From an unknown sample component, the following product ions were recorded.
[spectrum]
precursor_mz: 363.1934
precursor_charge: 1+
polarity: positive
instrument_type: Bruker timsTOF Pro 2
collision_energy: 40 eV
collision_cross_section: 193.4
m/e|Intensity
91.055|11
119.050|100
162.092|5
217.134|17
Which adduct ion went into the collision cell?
[M+H]+
The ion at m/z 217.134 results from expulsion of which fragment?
C7H6N4
Which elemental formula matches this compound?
C20H22N6O
Sum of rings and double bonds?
13
Functional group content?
amide; tertiary amine; benzene ring; piperazine
Which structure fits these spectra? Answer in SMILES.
c1ccc(-n2nnnc2CN2CCN(C(=O)c3ccc(C)cc3)CC2)cc1
Molecule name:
1-(4-methylbenzoyl)-4-[(1-phenyl-1H-1,2,3,4-tetrazol-5-yl)methyl]piperazine
